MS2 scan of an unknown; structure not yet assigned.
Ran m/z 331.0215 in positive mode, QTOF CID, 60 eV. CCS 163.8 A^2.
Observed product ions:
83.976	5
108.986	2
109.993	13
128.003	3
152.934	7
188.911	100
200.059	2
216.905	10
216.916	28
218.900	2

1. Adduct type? [M+H]+
2. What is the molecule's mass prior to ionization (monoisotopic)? 330.0135
3. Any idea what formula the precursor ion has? C13H17BrClN2O+
4. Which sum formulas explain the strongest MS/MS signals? 216.905 C7H3BrClO+; 188.911 C6H3BrCl+; 152.934 C6H2Br+; 109.993 C6H3Cl+
5. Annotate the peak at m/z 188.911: C6H3BrCl+
6. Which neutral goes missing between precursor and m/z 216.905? C6H14N2
7. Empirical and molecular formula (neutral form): C13H16BrClN2O
8. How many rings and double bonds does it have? 6
9. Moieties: amide, primary amine, benzene ring, piperidine, aryl chloride, aryl bromide
10. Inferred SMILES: NCC1CCN(C(=O)c2cc(Cl)ccc2Br)CC1
